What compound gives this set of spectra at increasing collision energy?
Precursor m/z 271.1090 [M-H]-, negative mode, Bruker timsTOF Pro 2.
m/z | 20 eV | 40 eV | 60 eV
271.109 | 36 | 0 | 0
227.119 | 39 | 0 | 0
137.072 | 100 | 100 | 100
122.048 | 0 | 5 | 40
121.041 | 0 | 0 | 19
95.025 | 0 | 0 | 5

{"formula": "C15H16N2O3", "smiles": "c1cc(Cn2cnc(C(C)C)cc2=O)ccc1C(=O)O"}
